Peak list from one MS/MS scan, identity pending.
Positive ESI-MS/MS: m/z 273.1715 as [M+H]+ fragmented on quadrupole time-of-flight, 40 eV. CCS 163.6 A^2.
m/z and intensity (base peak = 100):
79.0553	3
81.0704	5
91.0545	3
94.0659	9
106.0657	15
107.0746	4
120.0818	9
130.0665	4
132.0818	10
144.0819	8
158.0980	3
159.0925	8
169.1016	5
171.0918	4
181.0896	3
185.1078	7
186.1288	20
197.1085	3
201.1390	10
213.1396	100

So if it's [M+H]+, the molecule itself is 273.1715 - 1.0073 = 272.1642 Da.
Got 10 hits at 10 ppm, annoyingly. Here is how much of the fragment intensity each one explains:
C15H20N4O +1.9 ppm, 100%
C12H21FN4O2 -2.3 ppm, 78%
C13H25N2O2P -4.2 ppm, 65%
C8H17FN10 +7.5 ppm, 57%
In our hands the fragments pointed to C15H20N4O: +1.9 ppm, RDBE 8.
The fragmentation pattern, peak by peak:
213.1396 C14H17N2+, loss of CH4N2O
201.1390 C13H17N2+, loss of C2H4N2O
186.1288 C13H16N+, loss of C2H5N3O
132.0818 C9H10N+, loss of C6H11N3O
120.0818 C8H10N+, loss of C7H11N3O
106.0657 C7H8N+, loss of C8H13N3O
94.0659 C6H8N+, loss of C9H13N3O
Each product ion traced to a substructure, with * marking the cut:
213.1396 *Cc1ccc(NC2CCCC(C#N)C2)cc1
201.1390 *c1ccc(NC2CCCC(C#N)C2)cc1
186.1288 *Cc1ccc(NC2CCCC(*)C2)cc1
106.0657 *C1CCCC(C#N)C1
Identity: ({4-[(3-cyanocyclohexyl)amino]phenyl}methyl)urea, C15H20N4O, structure N(c1ccc(CNC(N)=O)cc1)C1CCCC(C#N)C1.
Stereo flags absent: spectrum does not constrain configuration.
